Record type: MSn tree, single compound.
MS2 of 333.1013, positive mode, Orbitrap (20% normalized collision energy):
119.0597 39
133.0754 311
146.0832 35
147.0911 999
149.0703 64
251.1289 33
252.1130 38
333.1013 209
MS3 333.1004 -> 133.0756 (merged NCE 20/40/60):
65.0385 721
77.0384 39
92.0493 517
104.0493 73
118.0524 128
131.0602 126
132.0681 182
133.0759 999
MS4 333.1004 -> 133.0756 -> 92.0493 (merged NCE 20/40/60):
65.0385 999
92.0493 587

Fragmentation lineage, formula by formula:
C15H17N4O3S+ -(C7H8N2O3S)-> C8H9N2+ -(C2H3N)-> C6H6N+
Q: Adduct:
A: [M+H]+
Q: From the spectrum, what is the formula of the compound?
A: C15H16N4O3S
Q: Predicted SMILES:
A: CN1c2ccccc2N(CCNC(=O)c2ccccn2)S1(=O)=O
